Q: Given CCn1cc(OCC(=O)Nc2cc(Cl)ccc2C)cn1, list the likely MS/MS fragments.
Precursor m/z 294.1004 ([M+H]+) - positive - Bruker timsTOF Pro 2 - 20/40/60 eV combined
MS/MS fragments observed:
# small peaks (below 5%)
125.016 [C7H6Cl+] 119.073 [C8H9N+] 168.022 [C8H7ClNO+] 85.041 [C3H5N2O+] 91.055 [C7H7+] 133.053
# mid-size peaks (5-30%)
125.071 [C6H9N2O+] 154.042 [C8H9ClN+] 113.071 [C5H9N2O+] 106.066 [C7H8N+] 118.066 [C8H8N+] 97.040 [C4H5N2O+] 111.056 [C5H7N2O+] 147.068
# big peaks (above 30% of base peak)
294.101 [C14H17ClN3O2+] 140.027 [C7H7ClN+]
CCS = 174.8
